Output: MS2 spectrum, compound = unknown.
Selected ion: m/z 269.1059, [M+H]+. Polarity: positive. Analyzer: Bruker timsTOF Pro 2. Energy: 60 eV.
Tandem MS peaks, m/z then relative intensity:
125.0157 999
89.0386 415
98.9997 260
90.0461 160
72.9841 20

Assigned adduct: [M+H]+. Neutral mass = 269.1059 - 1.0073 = 268.0986 Da.
Formula: C13H17ClN2O2, +2.9 ppm, RDBE 6 (one of 24 candidates at 10 ppm).
What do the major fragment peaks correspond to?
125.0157 C7H6Cl+, loss of C6H12N2O2; chlorobenzyl
90.0461 C7H6+, loss of C6H12ClN2O2
89.0386 C7H5+, loss of C6H13ClN2O2
Annotated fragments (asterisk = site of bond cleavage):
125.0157 *Cc1ccccc1Cl
90.0461 *Cc1ccccc1*
89.0386 *Cc1ccccc1*
It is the C13H17ClN2O2 compound drawn as O=C(COCc1ccccc1Cl)N1CCNCC1.
